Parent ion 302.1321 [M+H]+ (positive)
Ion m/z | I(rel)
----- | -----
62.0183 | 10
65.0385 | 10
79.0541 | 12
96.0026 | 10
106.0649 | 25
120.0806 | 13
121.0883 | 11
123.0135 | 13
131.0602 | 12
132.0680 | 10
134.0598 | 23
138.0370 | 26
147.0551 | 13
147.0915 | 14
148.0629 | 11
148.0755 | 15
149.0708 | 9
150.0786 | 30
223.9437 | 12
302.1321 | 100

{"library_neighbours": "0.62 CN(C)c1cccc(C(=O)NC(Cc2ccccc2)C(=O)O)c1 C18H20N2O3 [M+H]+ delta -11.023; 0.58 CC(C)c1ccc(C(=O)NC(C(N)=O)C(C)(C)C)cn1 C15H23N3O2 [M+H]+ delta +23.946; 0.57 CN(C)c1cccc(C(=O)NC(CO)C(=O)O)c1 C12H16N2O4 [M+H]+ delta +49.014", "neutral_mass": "301.1249", "formula": "C16H19N3OS", "fragments": "150.0786 C8H10N2O+; 148.0755 C9H10NO+; 138.0370 C7H8NS+; 134.0598 C8H8NO+; 106.0649 C7H8N+", "rdbe": "9", "smiles": "CCc1ccc(C=NNC(=O)c2cccc(N(C)C)c2)s1", "name": "3-(dimethylamino)-N'-[(5-ethyl-2-thienyl)methylene]benzohydrazide", "instrument": "Orbitrap ID-X, MSn scans merged into one pseudo-MS2", "collision_energy": "NCE 20/30/40/45/60 merged"}
